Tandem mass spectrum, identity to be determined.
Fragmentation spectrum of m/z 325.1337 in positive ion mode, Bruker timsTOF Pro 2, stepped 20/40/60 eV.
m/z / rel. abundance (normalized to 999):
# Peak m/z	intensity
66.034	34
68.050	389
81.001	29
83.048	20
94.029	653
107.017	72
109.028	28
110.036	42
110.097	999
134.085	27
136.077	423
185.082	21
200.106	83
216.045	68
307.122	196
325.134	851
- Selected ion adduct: [M+H]+
- Exact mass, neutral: 324.1256
- Formula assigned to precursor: C14H21N4O3S+
- Identify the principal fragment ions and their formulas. 307.122 C14H19N4O2S+, 136.077 C8H10NO+, 110.097 C7H12N+, 94.029 C5H4NO+, 68.050 C4H6N+
- Which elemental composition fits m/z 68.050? C4H6N+
- Which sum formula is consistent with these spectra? C14H20N4O3S
- Degrees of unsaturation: 7
- Substructures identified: amide; sulfone; pyrazole
- Annotated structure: CC(C)n1cccc1C(=O)Nc1ccn(CCS(C)(=O)=O)n1
- Record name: N-[1-(2-methanesulfonylethyl)-1H-pyrazol-3-yl]-1-(propan-2-yl)-1H-pyrrole-2-carboxamide
